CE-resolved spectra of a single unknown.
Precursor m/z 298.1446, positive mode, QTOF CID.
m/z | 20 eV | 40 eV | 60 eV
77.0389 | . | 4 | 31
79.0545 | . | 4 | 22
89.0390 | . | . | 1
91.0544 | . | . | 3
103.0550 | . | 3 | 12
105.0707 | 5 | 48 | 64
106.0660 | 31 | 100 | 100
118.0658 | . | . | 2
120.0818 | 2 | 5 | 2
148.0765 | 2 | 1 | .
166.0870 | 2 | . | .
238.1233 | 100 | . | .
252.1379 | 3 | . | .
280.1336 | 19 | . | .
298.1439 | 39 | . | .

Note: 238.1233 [C16H16NO+] is the top peak at low CE, replaced by 106.0660 [C7H8N+] once the energy is high.
- Adduct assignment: [M+H]+
- Annotate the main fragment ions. 280.1336 C18H18NO2+; 238.1233 C16H16NO+; 106.0660 C7H8N+; 105.0707 C8H9+; 103.0550 C8H7+; 79.0545 C6H7+; 77.0389 C6H5+
- Based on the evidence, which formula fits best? C18H19NO3
- SMILES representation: Cc1cccc(CC(=O)Nc2ccc(CCC(=O)O)cc2)c1
